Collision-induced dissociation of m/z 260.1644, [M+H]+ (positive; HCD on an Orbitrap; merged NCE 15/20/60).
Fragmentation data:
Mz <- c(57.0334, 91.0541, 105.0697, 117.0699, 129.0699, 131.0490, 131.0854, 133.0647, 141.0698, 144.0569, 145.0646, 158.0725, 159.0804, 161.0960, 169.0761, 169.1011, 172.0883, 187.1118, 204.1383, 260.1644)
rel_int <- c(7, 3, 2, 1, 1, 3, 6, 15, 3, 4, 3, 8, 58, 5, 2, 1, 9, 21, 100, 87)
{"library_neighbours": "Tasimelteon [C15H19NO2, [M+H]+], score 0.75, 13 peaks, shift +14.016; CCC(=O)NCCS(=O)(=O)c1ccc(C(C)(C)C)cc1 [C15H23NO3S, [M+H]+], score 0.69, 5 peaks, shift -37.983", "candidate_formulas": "C16H21NO2 (-0.4 ppm), C11H22ClN5 (+2.9 ppm), C9H21N7S (-3.1 ppm), C13H22FNO3 (-4.8 ppm); 6 CHNOPSFCl formulas within 5 ppm", "formula": "C16H21NO2", "precursor_ion": "C16H22NO2+", "fragments": "204.1383 C13H18NO+; 187.1118 C13H15O+; 159.0804 C11H11O+", "diagnostic_ions": "91.0541 = benzyl/tropylium", "class": "Indanes", "smiles": "C1Cc2ccc3c(c2C1CCNC(=O)CC)CCO3", "name": "Ramelteon"}
